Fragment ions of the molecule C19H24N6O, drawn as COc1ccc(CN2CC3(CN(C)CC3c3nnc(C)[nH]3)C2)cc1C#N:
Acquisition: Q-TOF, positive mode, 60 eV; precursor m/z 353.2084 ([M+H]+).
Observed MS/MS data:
mz:77.0393, int:18, label:C6H5+; mz:84.0560, int:10, label:C3H6N3+; mz:91.0551, int:100, label:C7H7+; mz:96.0819, int:12, label:C6H10N+; mz:107.0612, int:10, label:C6H7N2+; mz:117.0586, int:11, label:C8H7N+; mz:118.0664, int:10, label:C8H8N+; mz:119.0494, int:13, label:C8H7O+; mz:134.0715, int:10, label:C7H8N3+; mz:136.0875, int:45, label:C7H10N3+; mz:146.0611, int:55, label:C9H8NO+; mz:148.0870, int:13, label:C8H10N3+
Ion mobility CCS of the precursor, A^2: 192.0
